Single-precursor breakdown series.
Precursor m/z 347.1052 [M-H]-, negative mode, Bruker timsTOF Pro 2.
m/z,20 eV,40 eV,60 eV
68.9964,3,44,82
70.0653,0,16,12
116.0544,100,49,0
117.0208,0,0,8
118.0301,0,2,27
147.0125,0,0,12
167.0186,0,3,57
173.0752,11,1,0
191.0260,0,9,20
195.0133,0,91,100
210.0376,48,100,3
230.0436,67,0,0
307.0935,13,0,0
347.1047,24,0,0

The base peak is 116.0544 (C5H10NS-) when the collision energy is low and 195.0133 (C9H3F2NO2-) when it is high.
1. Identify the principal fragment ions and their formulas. 307.0935 C15H16FN2O2S-; 230.0436 C10H7F3NO2-; 210.0376 C10H6F2NO2-; 195.0133 C9H3F2NO2-; 173.0752 C7H13N2OS-; 116.0544 C5H10NS-; 70.0653 C4H8N-; 68.9964 CF3-
2. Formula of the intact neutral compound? C15H19F3N2O2S
3. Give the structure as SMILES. COc1ccc(C(NC(=O)N(C)C2CCSC2)C(F)(F)F)cc1
4. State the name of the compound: 3-methyl-3-(thiolan-3-yl)-1-[2,2,2-trifluoro-1-(4-methoxyphenyl)ethyl]urea
